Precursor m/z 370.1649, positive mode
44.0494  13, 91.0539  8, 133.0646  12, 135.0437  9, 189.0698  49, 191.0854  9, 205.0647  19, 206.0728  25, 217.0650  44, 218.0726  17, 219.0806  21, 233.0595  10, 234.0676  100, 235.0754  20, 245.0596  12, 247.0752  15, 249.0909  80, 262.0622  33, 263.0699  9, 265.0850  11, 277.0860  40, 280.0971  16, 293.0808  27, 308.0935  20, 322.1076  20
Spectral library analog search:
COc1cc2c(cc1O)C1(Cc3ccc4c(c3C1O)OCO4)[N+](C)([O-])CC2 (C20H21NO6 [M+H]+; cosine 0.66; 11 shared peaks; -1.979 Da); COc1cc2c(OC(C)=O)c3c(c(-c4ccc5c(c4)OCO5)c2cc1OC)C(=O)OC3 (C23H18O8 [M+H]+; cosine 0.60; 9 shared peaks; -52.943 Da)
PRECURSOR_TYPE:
[M+H]+
Write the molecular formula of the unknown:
C21H23NO5
Composition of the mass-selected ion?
C21H24NO5+
Chemical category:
Organoheterocyclic compounds > Benzazepines
NP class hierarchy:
Alkaloids > Tyrosine alkaloids
Translate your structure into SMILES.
COc1cc2c(cc1O)C1(OC)Cc3ccc4c(c3C1N(C)CC2)OCO4
Which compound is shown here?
Fumaritridine
Organisms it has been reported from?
Fumaria rostellata
Instrument:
Orbitrap ID-X
Energy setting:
NCE 60
